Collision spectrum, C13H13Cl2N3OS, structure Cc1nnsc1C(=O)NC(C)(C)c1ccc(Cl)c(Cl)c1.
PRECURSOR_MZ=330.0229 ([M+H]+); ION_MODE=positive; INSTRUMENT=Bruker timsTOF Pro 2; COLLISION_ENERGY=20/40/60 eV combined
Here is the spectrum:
    101.0173  710 (C3H5N2S+)
    144.0233  1000 (C4H6N3OS+)
    158.9770  115
    187.0083  43 (C9H9Cl2+)
    330.0236  306 (C13H14Cl2N3OS+)
Ion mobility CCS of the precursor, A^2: 177.4
